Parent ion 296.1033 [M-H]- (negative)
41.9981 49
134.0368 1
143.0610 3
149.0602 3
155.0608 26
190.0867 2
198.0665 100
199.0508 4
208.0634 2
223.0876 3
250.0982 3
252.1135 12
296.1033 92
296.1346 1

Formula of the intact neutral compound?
C16H15N3O3
Assign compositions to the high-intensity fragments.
198.0665 C11H8N3O-; 155.0608 C10H7N2-; 41.9981 CNO-
Anything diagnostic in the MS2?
41.9981 = cyanate
What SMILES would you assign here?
O=C(NCC1(C(=O)O)CC1)c1ccc(-c2ccccn2)nc1
Which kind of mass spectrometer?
Orbitrap ID-X
CE:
NCE 30
